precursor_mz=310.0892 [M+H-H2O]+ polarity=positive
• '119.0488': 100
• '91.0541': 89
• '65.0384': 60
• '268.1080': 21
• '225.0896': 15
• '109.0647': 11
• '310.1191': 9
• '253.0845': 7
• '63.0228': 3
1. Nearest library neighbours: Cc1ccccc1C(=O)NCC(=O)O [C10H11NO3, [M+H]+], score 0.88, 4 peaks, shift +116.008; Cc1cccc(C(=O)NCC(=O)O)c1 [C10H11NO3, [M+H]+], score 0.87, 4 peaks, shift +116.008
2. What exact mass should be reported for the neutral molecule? 327.0929
3. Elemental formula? C18H17NO3S
4. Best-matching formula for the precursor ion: C18H16NO2S+
5. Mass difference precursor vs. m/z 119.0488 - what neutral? C10H9NOS
6. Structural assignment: Cc1ccccc1C(=O)NCC(O)c1ccc(-c2ccsc2)o1
7. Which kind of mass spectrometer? Orbitrap ID-X, MSn scans merged into one pseudo-MS2
8. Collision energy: NCE 20/30/40/60 merged
